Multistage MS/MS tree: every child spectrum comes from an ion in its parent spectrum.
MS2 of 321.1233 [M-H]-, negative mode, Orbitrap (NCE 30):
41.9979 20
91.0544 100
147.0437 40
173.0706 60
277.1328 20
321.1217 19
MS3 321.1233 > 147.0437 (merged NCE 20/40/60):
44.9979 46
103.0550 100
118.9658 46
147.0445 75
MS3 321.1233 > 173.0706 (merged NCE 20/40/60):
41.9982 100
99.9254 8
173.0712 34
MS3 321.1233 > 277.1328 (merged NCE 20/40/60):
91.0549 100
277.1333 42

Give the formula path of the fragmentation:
C19H17N2O3- -(CO2)-> C18H17N2O-
Formula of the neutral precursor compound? C19H18N2O3. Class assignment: Organic acids and derivatives / Carboxylic acids and derivatives. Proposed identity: EiM08-36796. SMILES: c12ccn(C)c1ccc(C(=O)NC(Cc1ccccc1)C(=O)O)c2.
